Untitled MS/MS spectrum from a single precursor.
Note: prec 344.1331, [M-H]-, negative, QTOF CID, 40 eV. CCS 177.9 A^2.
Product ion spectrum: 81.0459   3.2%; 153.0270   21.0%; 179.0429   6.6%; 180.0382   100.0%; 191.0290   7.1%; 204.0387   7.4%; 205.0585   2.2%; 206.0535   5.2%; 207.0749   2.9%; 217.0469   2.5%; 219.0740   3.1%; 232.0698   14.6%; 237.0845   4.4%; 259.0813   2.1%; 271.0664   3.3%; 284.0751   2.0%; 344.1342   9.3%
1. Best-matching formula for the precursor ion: C17H16F2N5O-
2. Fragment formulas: 232.0698 C12H8F2N3-, 204.0387 C10H4F2N3-, 180.0382 C8H4F2N3-
3. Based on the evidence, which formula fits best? C17H17F2N5O
4. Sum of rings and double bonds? 11
5. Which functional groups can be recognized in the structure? benzene ring; imidazole; pyrimidine; aryl fluoride
6. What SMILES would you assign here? Cn1ccnc1C1OCCCC1Nc1ncnc2cc(F)c(F)cc12
7. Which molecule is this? 6,7-difluoro-N-[(2S,3S)-2-(1-methyl-1H-imidazol-2-yl)oxan-3-yl]quinazolin-4-amine
